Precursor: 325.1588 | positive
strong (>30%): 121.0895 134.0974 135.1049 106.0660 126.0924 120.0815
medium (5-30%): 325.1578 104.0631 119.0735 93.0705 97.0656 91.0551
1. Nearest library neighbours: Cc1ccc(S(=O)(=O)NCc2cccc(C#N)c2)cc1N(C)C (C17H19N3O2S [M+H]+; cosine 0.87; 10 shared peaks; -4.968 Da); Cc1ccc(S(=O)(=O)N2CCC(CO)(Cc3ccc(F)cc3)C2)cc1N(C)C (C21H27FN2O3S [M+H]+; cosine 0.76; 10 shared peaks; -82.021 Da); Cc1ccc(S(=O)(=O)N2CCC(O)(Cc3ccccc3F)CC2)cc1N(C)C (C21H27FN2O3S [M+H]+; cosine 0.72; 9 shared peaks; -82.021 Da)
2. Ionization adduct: [M+H]+
3. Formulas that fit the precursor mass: C16H24N2O3S (+2.3 ppm), C13H22F6O2 (-2.7 ppm), C9H18F6N6 (+5.6 ppm); 39 CHNOPSFCl formulas within 10 ppm
4. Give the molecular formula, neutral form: C16H24N2O3S
5. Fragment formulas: 135.1049 C9H13N+; 134.0974 C9H12N+; 121.0895 C8H11N+
6. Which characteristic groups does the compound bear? aniline nitrogen; sulfonamide; benzene ring; pyrrolidine
7. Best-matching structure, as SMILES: Cc1ccc(S(=O)(=O)N2CCC3(CCOC3)C2)cc1N(C)C
8. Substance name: N,N,2-trimethyl-5-{2-oxa-7-azaspiro[4.4]nonane-7-sulfonyl}aniline
9. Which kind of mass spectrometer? Bruker timsTOF Pro 2
10. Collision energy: 40 eV
11. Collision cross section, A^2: 177.0
